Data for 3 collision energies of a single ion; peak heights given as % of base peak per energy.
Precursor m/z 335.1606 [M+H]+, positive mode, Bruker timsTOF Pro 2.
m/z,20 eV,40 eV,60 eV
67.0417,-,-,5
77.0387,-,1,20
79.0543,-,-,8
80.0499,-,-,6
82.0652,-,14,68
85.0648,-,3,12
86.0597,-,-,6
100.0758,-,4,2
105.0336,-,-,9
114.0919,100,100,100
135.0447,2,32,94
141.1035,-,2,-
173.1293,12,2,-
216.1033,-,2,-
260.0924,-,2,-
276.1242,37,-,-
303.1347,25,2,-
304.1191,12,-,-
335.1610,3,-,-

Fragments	304.1191 C16H18NO5+, 303.1347 C16H19N2O4+, 276.1242 C15H18NO4+, 173.1293 C8H17N2O2+, 135.0447 C8H7O2+, 114.0919 C6H12NO+, 85.0648 C5H9O+, 82.0652 C5H8N+
Formula	C17H22N2O5
Smiles	CNC(=O)C1(COC)CCCN1C(=O)Cc1ccc2c(c1)OCO2
